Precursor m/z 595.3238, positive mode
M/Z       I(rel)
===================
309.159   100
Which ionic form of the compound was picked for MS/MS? [2M+Na]+
Suggest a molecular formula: C17H22N2O2
Instrument: Bruker timsTOF Pro 2
Energy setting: 20/40/60 eV combined
Collision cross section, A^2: 240.5
